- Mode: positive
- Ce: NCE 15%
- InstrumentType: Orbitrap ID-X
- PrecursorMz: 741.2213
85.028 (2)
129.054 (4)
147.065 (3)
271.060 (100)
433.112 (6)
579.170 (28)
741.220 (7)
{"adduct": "[M+H]+", "formula": "C33H40O19", "fragments": "579.170 C27H31O14+, 433.112 C21H21O10+, 271.060 C15H11O5+", "rdbe": "14", "groups": "phenol, alcohol, glycoside, benzene ring", "smiles": "CC1OC(OC2C(Oc3cc(O)c4c(=O)cc(-c5ccc(O)cc5)oc4c3)OC(COC3OC(CO)C(O)C(O)C3O)C(O)C2O)C(O)C(O)C1O"}
